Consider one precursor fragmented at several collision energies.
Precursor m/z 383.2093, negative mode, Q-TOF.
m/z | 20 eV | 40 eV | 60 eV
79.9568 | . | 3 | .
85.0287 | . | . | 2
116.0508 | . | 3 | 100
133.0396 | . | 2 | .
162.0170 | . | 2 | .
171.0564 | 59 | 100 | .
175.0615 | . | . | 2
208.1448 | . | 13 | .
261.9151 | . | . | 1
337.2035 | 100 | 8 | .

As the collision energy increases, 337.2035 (C20H25N4O-) gives way to 116.0508 (C8H6N-) as the dominant ion.
adduct: [M+HCOO]-
fragments: 337.2035 C20H25N4O-, 208.1448 C11H18N3O-, 171.0564 C10H7N2O-, 116.0508 C8H6N-
formula: C20H26N4O
smiles: O=C(NCc1cc2ccccc2[nH]1)N1CC2CN3CCCCC3C2C1
